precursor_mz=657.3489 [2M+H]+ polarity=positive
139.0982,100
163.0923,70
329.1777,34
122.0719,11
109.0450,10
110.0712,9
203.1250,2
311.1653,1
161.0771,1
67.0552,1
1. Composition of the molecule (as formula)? C18H21FN4O
2. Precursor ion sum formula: C36H43F2N8O2+
3. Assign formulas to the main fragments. 329.1777 C18H22FN4O+, 163.0923 C11H12F+, 139.0982 C6H11N4+, 110.0712 C5H8N3+, 109.0450 C7H6F+
4. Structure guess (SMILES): O=C(NCc1nncn1C1CC1)C1(c2cccc(F)c2)CCCC1
5. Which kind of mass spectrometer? Bruker timsTOF Pro 2
6. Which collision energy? 60 eV
7. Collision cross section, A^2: 244.8
